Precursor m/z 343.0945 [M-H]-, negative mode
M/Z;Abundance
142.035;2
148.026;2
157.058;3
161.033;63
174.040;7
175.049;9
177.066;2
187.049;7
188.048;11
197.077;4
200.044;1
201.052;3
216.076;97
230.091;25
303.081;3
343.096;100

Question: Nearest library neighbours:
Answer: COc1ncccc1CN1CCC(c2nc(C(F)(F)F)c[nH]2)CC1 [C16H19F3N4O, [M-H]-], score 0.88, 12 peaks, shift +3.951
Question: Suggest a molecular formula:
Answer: C15H16ClF3N4
Question: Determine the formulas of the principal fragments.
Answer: 230.091 C10H11F3N3-; 216.076 C9H9F3N3-; 187.049 C8H6F3N2-; 175.049 C7H6F3N2-; 174.040 C7H5F3N2-; 161.033 C6H4F3N2-
Question: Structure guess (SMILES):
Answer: C1CN(Cc2cncc(Cl)c2)CCC1c1ncc(C(F)(F)F)[nH]1
Question: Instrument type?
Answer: Bruker timsTOF Pro 2
Question: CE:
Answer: 40 eV
Question: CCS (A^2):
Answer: 181.7
